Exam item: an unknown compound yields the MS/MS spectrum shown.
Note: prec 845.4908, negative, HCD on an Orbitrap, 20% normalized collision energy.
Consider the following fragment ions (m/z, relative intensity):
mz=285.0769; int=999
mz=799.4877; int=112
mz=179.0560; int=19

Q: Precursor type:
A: [M+HCOO]-
Q: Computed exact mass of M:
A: 800.4922
Q: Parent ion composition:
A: C43H73O16-
Q: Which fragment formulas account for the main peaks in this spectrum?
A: 799.4877 C42H71O14-
Q: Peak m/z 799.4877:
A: C42H71O14-
Q: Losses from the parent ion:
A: CH2O2 (formic acid from the adduct) to 799.4877
Q: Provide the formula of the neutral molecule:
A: C42H72O14
Q: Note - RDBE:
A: 7
Q: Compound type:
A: Lipids and lipid-like molecules / Steroids and steroid derivatives
Q: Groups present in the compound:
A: alcohol; glycoside; steroid-type tetracycle
Q: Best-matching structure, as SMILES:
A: CC(CCC(OC1OC(COC2OC(CO)C(O)C(O)C2O)C(O)C(O)C1O)C(C)(C)O)C1CCC2(C)C3CC=C4C(CCC(O)C4(C)C)C3(C)C(O)CC12C
Q: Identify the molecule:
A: Mogroside IIA1
